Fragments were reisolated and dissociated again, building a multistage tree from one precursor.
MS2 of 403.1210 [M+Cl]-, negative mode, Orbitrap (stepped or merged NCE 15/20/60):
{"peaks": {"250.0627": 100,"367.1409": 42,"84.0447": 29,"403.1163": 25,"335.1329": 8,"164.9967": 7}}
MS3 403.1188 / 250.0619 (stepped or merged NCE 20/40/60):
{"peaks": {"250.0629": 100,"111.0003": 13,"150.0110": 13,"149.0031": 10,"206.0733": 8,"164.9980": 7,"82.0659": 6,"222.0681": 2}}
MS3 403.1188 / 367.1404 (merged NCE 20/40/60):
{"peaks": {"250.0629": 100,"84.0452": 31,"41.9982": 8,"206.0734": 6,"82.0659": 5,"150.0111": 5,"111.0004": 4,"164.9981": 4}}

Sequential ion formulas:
C18H25Cl2N2O4-, minus ClH gives C18H24ClN2O4-
Chemical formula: C18H25ClN2O4. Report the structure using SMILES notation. COC(=O)CCCNC(=O)C(CC(C)C)NC(=O)c1ccc(Cl)cc1.
